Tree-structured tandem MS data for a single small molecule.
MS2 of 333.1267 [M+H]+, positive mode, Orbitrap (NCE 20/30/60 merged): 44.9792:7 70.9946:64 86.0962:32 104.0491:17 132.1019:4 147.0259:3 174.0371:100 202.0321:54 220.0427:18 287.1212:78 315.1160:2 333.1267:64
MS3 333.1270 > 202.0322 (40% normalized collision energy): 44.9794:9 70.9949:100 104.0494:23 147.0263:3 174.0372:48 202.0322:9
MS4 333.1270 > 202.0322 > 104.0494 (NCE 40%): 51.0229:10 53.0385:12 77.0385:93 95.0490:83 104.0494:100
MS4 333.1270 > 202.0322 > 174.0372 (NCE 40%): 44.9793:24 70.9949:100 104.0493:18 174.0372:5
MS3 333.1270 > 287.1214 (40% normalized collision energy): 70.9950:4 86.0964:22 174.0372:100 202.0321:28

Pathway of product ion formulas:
C17H21N2O3S+ -(C6H13NO2)-> C11H8NOS+ -(C4H2OS)-> C7H6N+
C17H21N2O3S+ -(C6H13NO2)-> C11H8NOS+ -(CO)-> C10H8NS+
C17H21N2O3S+ -(CH2O2)-> C16H19N2OS+
Write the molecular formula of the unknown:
C17H20N2O3S
Report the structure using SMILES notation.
CC(C)CC(NC(=O)Cc1csc(-c2ccccc2)n1)C(=O)O
